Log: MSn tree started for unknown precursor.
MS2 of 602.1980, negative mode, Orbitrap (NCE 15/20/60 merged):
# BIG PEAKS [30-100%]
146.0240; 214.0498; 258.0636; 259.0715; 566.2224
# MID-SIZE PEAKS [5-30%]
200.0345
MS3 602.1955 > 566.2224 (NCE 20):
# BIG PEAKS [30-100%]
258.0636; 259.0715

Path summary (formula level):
C32H30ClFN5O4- -(ClH)-> C32H29FN5O4-
adduct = [M+Cl]-
formula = C32H30FN5O4
smiles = N#Cc1ccc(N2CCN(Cc3ccc(COc4cccc5c4CN(C4CCC(=O)NC4=O)C5=O)cc3)CC2)c(F)c1
name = Mezigdomide
